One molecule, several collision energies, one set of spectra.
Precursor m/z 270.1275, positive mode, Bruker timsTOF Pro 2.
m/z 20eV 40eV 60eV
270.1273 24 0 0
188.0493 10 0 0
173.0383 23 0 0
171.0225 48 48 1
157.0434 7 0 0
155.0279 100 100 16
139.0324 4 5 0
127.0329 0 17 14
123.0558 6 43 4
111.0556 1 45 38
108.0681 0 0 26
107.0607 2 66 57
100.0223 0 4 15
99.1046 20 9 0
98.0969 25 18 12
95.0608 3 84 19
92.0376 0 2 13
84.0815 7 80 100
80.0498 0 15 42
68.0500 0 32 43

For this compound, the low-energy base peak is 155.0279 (C6H7N2OS+) and the high-energy base peak is 84.0815 (C5H10N+).
Adduct: [M+H]+
Fragments: 188.0493 C6H10N3O2S+; 173.0383 C6H9N2O2S+; 171.0225 C6H7N2O2S+; 155.0279 C6H7N2OS+; 127.0329 C5H7N2S+; 108.0681 C6H8N2+; 107.0607 C6H7N2+; 100.0223 C4H6NS+
Formula: C12H19N3O2S
Smiles: c1(S(=O)(=O)NC2(C(C)C)CC2)cnc2n1CCC2
Name: N-[1-(propan-2-yl)cyclopropyl]-5H,6H,7H-pyrrolo[1,2-a]imidazole-3-sulfonamide
